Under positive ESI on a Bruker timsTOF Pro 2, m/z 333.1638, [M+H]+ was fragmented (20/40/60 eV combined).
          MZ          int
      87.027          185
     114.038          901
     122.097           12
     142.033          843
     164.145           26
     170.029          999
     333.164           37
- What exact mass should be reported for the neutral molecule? 332.1558
- Formula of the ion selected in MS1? C18H25N2O2S+
- Fragment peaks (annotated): 170.029 C7H8NO2S+, 142.033 C6H8NOS+, 114.038 C5H8NS+
- Which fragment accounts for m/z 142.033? C6H8NOS+
- For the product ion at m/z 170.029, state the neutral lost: C11H17N
- So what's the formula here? C18H24N2O2S
- Unsaturation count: 8
- Substructure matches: amide; benzene ring; thiazole
- Best-matching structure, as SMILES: Cc1ccc(C)c(N(C(=O)Cn2c(C)c(C)sc2=O)C(C)C)c1
